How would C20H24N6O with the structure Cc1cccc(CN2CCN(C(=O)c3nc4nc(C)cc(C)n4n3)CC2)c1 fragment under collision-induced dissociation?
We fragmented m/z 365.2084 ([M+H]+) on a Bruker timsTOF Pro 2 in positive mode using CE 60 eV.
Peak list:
strong (>30%): 105.070 [C8H9+]
medium (5-30%): 77.039 [C6H5+] 79.055 [C6H7+] 103.055 [C8H7+] 149.083 [C7H9N4+] 175.062 [C8H7N4O+]
weak (<5%): 107.061 [C6H7N2+] 174.078 [C8H8N5+]
